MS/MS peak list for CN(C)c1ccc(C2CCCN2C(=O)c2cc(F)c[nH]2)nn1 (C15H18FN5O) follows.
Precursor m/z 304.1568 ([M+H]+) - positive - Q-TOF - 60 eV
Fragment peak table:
106.065 722
118.053 977
131.061 962
132.068 897
133.076 943
161.095 938
164.119 999
176.118 742
Collision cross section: 170.0
